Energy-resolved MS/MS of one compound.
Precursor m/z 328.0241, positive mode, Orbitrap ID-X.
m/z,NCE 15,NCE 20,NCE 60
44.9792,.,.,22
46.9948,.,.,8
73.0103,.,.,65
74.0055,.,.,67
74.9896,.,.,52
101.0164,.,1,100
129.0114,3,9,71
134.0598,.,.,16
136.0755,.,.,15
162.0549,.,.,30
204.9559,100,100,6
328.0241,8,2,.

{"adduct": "[M+H]+", "fragments": "204.9559 C5H5N2OS3+, 162.0549 C9H8NO2+, 136.0755 C8H10NO+, 134.0598 C8H8NO+, 74.9896 C2H3OS+, 74.0055 C2H4NS+, 44.9792 CHS+", "formula": "C12H13N3O2S3", "smiles": "COc1ccc(NC(=O)CSc2nnc(SC)s2)cc1"}
